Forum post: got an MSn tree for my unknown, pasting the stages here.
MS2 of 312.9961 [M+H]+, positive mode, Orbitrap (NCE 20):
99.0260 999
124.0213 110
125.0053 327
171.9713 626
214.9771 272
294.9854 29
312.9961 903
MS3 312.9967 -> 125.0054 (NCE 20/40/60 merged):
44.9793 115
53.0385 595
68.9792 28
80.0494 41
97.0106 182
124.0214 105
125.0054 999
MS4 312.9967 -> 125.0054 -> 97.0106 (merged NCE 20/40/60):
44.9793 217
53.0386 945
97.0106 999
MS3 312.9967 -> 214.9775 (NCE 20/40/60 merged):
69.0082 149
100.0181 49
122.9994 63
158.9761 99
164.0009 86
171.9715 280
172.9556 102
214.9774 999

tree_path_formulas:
C13H11Cl2N2OS+ -(C7H6Cl2N2)-> C6H5OS+ -(CO)-> C5H5S+
C13H11Cl2N2OS+ -(C5H6S)-> C8H5Cl2N2O+
1. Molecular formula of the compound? C13H10Cl2N2OS
2. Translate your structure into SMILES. Cc1ccsc1C(=O)NN=Cc1c(Cl)cccc1Cl
